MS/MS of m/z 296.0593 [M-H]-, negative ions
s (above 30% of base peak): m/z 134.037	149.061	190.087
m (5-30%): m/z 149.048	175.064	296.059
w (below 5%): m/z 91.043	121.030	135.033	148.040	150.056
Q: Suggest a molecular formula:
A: C13H15NO5S
Q: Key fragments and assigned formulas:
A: 134.037 C8H6O2-; 121.030 C7H5O2-
Q: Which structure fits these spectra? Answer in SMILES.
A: COC(=O)c1ccc(S(=O)(=O)CC(=O)NC2CC2)cc1
Q: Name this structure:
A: methyl 4-[(cyclopropylcarbamoyl)methanesulfonyl]benzoate
Q: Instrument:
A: Orbitrap ID-X, MSn scans merged into one pseudo-MS2
Q: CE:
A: merged NCE 20/30/40/60
